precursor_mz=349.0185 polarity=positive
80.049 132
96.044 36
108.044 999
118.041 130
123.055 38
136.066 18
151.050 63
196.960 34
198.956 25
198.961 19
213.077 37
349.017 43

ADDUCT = [M+H]+
FORMULA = C15H13BrN2O3
FRAGMENTS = 151.050 C7H7N2O2+; 123.055 C6H7N2O+; 118.041 C8H6O+; 108.044 C6H6NO+; 80.049 C5H6N+
NAME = 5-bromo-N-[(6-hydroxypyridin-3-yl)methyl]-2,3-dihydro-1-benzofuran-2-carboxamide
SMILES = O=C(NCc1ccc(O)nc1)C1Cc2cc(Br)ccc2O1
INSTRUMENT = Bruker timsTOF Pro 2
COLLISION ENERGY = 40 eV
CCS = 165.8
